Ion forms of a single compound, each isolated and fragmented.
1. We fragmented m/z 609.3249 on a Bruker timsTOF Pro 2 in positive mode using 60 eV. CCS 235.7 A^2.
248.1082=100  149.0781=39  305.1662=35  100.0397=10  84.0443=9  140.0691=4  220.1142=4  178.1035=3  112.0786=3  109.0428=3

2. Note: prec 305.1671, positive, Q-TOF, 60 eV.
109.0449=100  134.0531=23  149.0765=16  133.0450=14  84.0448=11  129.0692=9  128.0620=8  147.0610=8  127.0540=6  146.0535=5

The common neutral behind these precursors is 304.1588 from 609.3249 as [2M+H]+; 304.1598 from 305.1671 as [M+H]+.
Formula	C17H21FN2O2
Fragments	from the [2M+H]+ precursor, 305.1662 C17H22FN2O2+; 248.1082 C14H15FNO2+; 140.0691 C7H10NO2+; 100.0397 C4H6NO2+; 84.0443 C4H6NO+
Smiles	CCN1CC(C(=O)N2CCCC2c2cccc(F)c2)CC1=O
